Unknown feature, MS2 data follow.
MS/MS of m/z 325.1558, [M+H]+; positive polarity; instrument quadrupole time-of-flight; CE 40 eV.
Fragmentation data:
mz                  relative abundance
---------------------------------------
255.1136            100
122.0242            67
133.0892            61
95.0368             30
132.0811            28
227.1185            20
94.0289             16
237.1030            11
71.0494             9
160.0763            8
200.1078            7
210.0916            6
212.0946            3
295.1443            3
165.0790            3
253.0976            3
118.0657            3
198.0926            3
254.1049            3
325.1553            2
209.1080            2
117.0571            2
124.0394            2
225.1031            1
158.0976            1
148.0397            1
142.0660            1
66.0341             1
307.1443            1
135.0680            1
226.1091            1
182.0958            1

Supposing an [M+H]+ ion, M works out to 325.1558 - 1.0073 = 324.1485 Da.
Formula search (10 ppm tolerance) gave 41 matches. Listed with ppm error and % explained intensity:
C19H20N2O3 +3.5 ppm, 99%
C9H18F2N8O3 +4.7 ppm, 74%
C14H21ClN6O +6.1 ppm, 91%
C13H21N6O2P +6.7 ppm, 99%
C12H17FN8O2 +8.2 ppm, 99%
Coverage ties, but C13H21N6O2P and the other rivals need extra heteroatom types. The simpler C19H20N2O3 is right (+3.5 ppm; RDBE 11).
Can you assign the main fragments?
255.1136 C15H15N2O2+, loss of C4H6O
237.1030 C15H13N2O+, loss of C4H8O2
227.1185 C14H15N2O+, loss of C5H6O2
133.0892 C9H11N+, loss of C10H10NO3
132.0811 C9H10N+, loss of C10H11NO3
122.0242 C6H4NO2+, loss of C13H17NO
95.0368 C5H5NO+, loss of C14H16NO2
94.0289 C5H4NO+, loss of C14H17NO2
71.0494 C4H7O+, loss of C15H14N2O2
Structural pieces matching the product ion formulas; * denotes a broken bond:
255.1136 *Oc1cc(C(=O)N2CCc3c(C)cccc32)ccn1
237.1030 *c1cc(C(=O)N2CCc3c(C)cccc32)ccn1
133.0892 *N1CCc2c(C)cccc21
132.0811 *N1CCc2c(C)cccc21
Spectrum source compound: C1COCC1Oc1cc(C(=O)N2CCc3c(C)cccc32)ccn1, C19H20N2O3.
